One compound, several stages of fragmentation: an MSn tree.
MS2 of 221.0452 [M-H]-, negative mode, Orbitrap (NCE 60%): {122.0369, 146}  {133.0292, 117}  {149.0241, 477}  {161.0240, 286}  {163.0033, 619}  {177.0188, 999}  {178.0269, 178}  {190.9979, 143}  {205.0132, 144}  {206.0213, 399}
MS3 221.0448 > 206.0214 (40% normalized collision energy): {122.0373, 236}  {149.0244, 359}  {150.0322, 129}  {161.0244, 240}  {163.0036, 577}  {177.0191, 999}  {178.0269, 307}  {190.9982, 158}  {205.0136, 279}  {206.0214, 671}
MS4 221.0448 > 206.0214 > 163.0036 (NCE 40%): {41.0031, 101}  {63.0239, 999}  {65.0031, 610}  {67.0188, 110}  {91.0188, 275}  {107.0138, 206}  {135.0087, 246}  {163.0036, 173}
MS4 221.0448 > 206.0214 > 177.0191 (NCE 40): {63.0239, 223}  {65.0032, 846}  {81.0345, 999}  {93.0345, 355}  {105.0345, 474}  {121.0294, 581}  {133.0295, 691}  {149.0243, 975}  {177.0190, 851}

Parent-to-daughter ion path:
C11H9O5- -(CH3)-> C10H6O5- -(C2H3O)-> C8H3O4-
C11H9O5- -(CH3)-> C10H6O5- -(CHO)-> C9H5O4-
{"formula": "C11H10O5", "class": "Phenylpropanoids and polyketides > Isocoumarins and derivatives", "np_class": "Shikimates and Phenylpropanoids; Coumarins; Isocoumarins", "smiles": "Oc1c(OC)c(O)cc2cc(C)oc(=O)c12", "name": "Reticulol"}
